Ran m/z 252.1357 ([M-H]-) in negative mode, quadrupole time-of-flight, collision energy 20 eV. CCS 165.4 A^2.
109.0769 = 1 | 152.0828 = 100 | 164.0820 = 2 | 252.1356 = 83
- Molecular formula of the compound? C12H19N3O3
- Assigned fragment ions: 152.0828 C7H10N3O-
- What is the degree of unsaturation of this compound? 5
- Functional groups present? carboxylic acid; amide; pyrazole
- Proposed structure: CC(C)c1cc(C(=O)NCC(C)(C)C(=O)O)n[nH]1
- Can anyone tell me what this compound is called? 2,2-dimethyl-3-{[5-(propan-2-yl)-1H-pyrazol-3-yl]formamido}propanoic acid
